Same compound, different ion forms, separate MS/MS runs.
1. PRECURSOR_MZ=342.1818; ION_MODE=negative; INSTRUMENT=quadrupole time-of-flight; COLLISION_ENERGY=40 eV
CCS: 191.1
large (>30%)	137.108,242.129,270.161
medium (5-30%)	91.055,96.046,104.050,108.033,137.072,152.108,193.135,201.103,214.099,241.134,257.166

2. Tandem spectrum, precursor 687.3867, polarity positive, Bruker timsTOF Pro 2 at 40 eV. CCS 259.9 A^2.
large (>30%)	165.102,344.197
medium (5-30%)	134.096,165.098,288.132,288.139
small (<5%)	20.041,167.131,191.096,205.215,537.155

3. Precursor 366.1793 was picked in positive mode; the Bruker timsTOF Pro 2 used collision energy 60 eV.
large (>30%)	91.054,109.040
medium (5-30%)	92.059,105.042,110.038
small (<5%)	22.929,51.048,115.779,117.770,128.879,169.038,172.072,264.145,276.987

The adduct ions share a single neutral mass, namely 343.1891 from 342.1818 as [M-H]-, 343.1897 from 687.3867 as [2M+H]+, 343.1901 from 366.1793 as [M+Na]+.
Molecular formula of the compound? C19H25N3O3
Major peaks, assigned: from the [2M+H]+ precursor, 344.197 C19H26N3O3+; 288.132 C15H18N3O3+; 165.102 C9H13N2O+; 134.096 C9H12N+
Annotation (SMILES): Cc1nn(C(C)(C)C)cc1C(=O)N(Cc1ccccc1)C(C)C(=O)O
Can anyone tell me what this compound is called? 2-[N-benzyl-1-(1-tert-butyl-3-methyl-1H-pyrazol-4-yl)formamido]propanoic acid
